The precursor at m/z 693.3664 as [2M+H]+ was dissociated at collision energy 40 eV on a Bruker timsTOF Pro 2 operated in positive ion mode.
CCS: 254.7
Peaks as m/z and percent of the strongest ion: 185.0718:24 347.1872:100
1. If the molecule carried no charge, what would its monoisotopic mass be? 346.1794
2. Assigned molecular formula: C21H22N4O
3. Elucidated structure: Cc1nc2ccc(C(=O)N3CCC(Nc4ccccc4)C3)cc2nc1C
